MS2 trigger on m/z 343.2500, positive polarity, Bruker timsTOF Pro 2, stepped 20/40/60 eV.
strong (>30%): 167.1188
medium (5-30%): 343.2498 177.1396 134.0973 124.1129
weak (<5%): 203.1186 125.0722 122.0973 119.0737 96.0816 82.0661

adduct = [M+H]+
formula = C20H30N4O
smiles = O=C(NC1CCN(C2CC2)CC1)N1CCN(c2ccccc2C)CC1
